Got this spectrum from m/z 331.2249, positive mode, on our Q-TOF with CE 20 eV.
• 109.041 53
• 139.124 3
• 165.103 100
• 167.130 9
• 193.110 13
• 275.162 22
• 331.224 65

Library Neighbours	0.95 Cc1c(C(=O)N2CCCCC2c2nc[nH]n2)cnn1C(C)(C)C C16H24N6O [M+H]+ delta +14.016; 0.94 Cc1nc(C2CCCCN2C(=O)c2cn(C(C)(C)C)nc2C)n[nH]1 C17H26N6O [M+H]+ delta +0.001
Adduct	[M+H]+
Candidate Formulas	C17H26N6O (+2.5 ppm), C14H30N6OS (-7.7 ppm), C19H35ClS (+8.6 ppm); 17 CHNOPSFCl formulas within 10 ppm
Formula	C17H26N6O
Fragments	275.162 C13H19N6O+; 193.110 C9H13N4O+; 167.130 C8H15N4+; 165.103 C9H13N2O+; 109.041 C5H5N2O+
Rdbe	8
Smiles	Cc1c(C(=O)N2CCCCC2c2n[nH]c(C)n2)cnn1C(C)(C)C
